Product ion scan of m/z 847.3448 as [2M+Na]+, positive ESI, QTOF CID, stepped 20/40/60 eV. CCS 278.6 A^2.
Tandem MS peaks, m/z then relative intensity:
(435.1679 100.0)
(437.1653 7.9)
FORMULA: C18H28N4O5S
